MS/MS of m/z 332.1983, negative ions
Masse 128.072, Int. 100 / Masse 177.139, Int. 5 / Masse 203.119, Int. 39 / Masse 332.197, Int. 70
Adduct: [M-H]-
Candidate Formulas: C18H27N3O3 (+1.0 ppm), C11H24FN9O2 (+5.6 ppm), C18H27F4N (-7.2 ppm); 17 CHNOPSFCl formulas within 10 ppm
Formula: C18H27N3O3
Smiles: CCC(C)c1nc(C)c(CC(=O)N2CCC(C)(C(=O)O)C2)c(C)n1
Name: 1-{2-[2-(butan-2-yl)-4,6-dimethylpyrimidin-5-yl]acetyl}-3-methylpyrrolidine-3-carboxylic acid
Instrument: Bruker timsTOF Pro 2
Collision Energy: 20 eV
Ccs: 205.6
